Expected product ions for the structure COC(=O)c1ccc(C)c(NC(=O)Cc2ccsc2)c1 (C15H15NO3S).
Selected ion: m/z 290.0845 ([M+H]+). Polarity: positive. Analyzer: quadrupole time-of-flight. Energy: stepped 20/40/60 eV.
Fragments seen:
[77.0386, 7] C6H5+
[97.0109, 51] C5H5S+
[104.0496, 10] C7H6N+
[106.0655, 8] C7H8N+
[107.0729, 6] C7H9N+
[132.0449, 5] C8H6NO+
[134.0603, 5] C8H8NO+
[160.0399, 27] C9H6NO2+
[166.0867, 5] C9H12NO2+
[187.0464, 6] C11H9NS+
[258.0589, 100] C14H12NO2S+
CCS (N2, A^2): 168.0
